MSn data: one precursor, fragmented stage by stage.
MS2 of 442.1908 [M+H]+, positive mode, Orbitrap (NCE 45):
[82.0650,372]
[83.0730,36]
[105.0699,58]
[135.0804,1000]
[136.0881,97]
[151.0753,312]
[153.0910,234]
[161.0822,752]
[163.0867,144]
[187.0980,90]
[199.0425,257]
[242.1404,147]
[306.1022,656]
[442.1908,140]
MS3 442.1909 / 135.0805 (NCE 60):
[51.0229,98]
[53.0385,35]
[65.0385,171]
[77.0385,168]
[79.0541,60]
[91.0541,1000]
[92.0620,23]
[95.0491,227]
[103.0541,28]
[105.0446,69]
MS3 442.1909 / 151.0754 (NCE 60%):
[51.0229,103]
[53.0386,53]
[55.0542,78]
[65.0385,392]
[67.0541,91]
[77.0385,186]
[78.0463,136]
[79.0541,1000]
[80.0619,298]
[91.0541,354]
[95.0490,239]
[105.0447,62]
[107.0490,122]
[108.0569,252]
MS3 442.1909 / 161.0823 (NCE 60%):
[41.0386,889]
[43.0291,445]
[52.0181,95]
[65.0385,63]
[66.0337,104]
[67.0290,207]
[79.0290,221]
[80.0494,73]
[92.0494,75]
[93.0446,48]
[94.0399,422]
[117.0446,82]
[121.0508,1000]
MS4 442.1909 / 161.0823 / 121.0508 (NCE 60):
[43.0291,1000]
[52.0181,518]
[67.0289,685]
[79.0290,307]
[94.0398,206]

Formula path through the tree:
C22H28N5O3S+, minus C13H17N5O2S gives C9H11O+
C22H28N5O3S+, minus C14H19NO3S gives C8H9N4+, minus C3H4 gives C5H5N4+
Formula	C22H27N5O3S
Smiles	c1(C2CC2)ccc2nnc(C3CCN(S(=O)(=O)c4cc(C)c(OC)cc4C)CC3)n2n1
